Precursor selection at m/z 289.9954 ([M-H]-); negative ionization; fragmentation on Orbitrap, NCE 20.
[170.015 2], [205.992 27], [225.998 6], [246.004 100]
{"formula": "C10H5ClF3N3O2", "precursor_ion": "C10H4ClF3N3O2-", "fragments": "246.004 C9H4ClF3N3-; 225.998 C9H3ClF2N3-; 205.992 C9H2ClFN3-", "smiles": "O=C(O)c1cnn(-c2ncccc2Cl)c1C(F)(F)F"}
